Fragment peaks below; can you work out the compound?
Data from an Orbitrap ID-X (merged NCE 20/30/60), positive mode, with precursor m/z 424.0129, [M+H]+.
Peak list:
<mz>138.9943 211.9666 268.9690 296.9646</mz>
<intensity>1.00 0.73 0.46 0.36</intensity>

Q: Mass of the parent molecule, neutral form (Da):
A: 423.0057
Q: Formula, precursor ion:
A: C17H13Cl3N5O2+
Q: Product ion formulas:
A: 296.9646 C14H8Cl3O+, 268.9690 C13H8Cl3+, 138.9943 C7H4ClO+
Q: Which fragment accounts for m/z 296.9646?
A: C14H8Cl3O+
Q: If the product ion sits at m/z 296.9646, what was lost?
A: C3H5N5O
Q: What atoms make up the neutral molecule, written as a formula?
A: C17H12Cl3N5O2
Q: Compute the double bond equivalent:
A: 13
Q: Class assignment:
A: Benzenoids > Benzene and substituted derivatives > Benzophenones
Q: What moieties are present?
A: amide; ketone; benzene ring; aryl chloride
Q: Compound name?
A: Carboxyamidotriazole
Q: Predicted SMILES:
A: NC(=O)c1nnn(Cc2cc(Cl)c(C(=O)c3ccc(Cl)cc3)c(Cl)c2)c1N
